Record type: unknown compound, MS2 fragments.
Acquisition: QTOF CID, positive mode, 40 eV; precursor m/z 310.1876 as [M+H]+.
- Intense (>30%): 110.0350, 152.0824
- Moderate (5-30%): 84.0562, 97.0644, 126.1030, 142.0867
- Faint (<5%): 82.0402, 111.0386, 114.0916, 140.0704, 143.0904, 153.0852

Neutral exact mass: 309.1801
What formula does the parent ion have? C14H24N5O3+
What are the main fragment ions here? 152.0824 C7H10N3O+; 142.0867 C7H12NO2+; 126.1030 C6H12N3+; 110.0350 C4H4N3O+; 84.0562 C3H6N3+
Write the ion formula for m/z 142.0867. C7H12NO2+
Which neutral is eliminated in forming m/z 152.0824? C7H14N2O2
What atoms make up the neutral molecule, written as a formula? C14H23N5O3
DBE: 6
Which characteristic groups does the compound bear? amide, urea, pyrazole
Putative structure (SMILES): CCCn1nccc1NC(=O)NCC1(C(N)=O)CCOCC1
